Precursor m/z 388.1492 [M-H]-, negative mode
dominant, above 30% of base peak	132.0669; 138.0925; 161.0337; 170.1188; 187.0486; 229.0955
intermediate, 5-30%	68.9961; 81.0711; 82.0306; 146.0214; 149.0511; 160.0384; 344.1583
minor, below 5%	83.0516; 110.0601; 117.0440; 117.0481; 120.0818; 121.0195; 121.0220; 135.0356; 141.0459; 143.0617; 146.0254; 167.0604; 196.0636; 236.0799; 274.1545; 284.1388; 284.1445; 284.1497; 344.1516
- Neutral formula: C17H22F3N3O4
- What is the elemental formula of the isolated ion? C17H21F3N3O4-
- Which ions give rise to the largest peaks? 187.0486 C8H6F3N2-; 170.1188 C9H16NO2-; 161.0337 C6H4F3N2-; 138.0925 C8H12NO-; 132.0669 C5H10NO3-
- Give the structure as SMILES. COCCN(CC(=O)O)C(=O)C1CCCN(c2ncccc2C(F)(F)F)C1
- Name: 2-[N-(2-methoxyethyl)-1-{1-[3-(trifluoromethyl)pyridin-2-yl]piperidin-3-yl}formamido]acetic acid
- Instrument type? Bruker timsTOF Pro 2
- Collision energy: 40 eV
- Collision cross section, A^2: 188.1
